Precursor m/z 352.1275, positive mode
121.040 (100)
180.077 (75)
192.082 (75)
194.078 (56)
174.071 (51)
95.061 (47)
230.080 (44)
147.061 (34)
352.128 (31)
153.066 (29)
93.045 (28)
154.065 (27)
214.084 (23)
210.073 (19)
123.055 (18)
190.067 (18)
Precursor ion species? [M+H]+. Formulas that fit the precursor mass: C11H22Cl2F3N5 (-0.6 ppm), C11H24ClF2N3O3S (+2.1 ppm), C17H16F3N3O2 (+2.2 ppm), C15H27ClNO2PS (+3.9 ppm); 77 CHNOPSFCl formulas within 10 ppm. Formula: C17H16F3N3O2. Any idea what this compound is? 1-{4-hydroxy-2-[2-(trifluoromethyl)phenyl]pyrrolidin-1-yl}-2-(pyrimidin-5-yl)ethan-1-one. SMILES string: c1(CC(=O)N2CC(O)CC2c2ccccc2C(F)(F)F)cncnc1. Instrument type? Bruker timsTOF Pro 2. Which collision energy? 40 eV. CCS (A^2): 178.1.
